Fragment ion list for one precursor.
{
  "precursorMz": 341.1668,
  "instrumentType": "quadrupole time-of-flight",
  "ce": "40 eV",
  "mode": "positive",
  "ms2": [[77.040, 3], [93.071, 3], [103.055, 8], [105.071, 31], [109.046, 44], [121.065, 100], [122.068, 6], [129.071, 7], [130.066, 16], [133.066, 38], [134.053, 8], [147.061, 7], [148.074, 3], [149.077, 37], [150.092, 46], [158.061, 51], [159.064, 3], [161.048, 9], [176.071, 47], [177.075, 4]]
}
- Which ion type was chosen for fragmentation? [M+H]+
- Can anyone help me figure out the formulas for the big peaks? 176.071 C10H10NO2+, 161.048 C9H7NO2+, 149.077 C10H10F+, 147.061 C10H8F+, 134.053 C9H7F+, 121.065 C8H9O+, 109.046 C7H6F+
- What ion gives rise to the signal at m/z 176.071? C10H10NO2+
- Proposed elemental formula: C20H21FN2O2
- Structural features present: phenol, urea, benzene ring, aryl fluoride
- What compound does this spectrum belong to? 7-hydroxy-N-[(1r,3r)-3-(3-fluorophenyl)cyclobutyl]-1,2,3,4-tetrahydroisoquinoline-2-carboxamide
- SMILES: O=C(NC1CC(c2cccc(F)c2)C1)N1CCc2ccc(O)cc2C1
